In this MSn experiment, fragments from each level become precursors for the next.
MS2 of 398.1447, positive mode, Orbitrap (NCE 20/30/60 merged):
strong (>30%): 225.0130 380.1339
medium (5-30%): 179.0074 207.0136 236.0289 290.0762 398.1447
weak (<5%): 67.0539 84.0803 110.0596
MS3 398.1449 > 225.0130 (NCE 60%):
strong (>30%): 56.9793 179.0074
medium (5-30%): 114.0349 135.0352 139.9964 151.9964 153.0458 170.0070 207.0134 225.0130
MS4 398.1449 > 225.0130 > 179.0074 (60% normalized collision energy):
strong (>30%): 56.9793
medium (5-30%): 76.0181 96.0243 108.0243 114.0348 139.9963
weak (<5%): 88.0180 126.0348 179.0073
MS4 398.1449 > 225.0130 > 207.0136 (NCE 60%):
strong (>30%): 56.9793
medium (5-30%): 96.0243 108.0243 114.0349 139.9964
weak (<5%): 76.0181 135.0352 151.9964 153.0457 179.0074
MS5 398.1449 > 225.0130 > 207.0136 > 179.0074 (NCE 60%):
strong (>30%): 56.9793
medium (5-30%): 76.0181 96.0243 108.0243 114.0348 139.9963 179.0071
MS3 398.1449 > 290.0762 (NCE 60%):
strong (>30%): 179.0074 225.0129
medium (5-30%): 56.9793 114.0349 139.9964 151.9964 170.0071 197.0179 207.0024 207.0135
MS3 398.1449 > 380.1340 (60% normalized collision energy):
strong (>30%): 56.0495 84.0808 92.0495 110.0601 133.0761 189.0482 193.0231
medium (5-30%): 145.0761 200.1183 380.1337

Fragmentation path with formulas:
C20H21FN5OS+ -(C8H16FN3)-> C12H5N2OS+
C20H21FN5OS+ -(C6H8N2)-> C14H13FN3OS+
C20H21FN5OS+ -(H2O)-> C20H19FN5S+
Ion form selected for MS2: [M+H]+
Based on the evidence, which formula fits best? C20H20FN5OS
SMILES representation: Cc1cccc(NCC2CCCN2C(=O)c2csc(-c3ncccc3F)n2)n1
